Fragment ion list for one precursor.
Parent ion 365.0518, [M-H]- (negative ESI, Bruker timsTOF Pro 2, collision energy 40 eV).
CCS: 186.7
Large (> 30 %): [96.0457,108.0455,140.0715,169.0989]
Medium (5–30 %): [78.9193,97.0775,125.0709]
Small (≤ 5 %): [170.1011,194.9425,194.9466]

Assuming [M-H]-, what neutral mass results? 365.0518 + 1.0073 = 366.0591 Da.
Elemental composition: C16H19BrN2O3, +3.2 ppm, RDBE 8.
Sub-formulas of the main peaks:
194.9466 C8H4BrO-, loss of C8H14N2O2
169.0989 C8H13N2O2-, loss of C8H5BrO
140.0715 C7H10NO2-, loss of C9H8BrNO
125.0709 C6H9N2O-, loss of C10H9BrO2
108.0455 C6H6NO-, loss of C10H12BrNO2
97.0775 C5H9N2-, loss of C11H9BrO3
96.0457 C5H6NO-, loss of C11H12BrNO2
78.9193 Br-, loss of C16H18N2O3; bromide
Substructure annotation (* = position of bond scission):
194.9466 *C(=O)Cc1ccc(Br)cc1
169.0989 *N1CCC2(CC1)NC(=O)C(C)O2
With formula C16H19BrN2O3, the structure that explains the spectrum is CC1OC2(CCN(C(=O)Cc3ccc(Br)cc3)CC2)NC1=O.
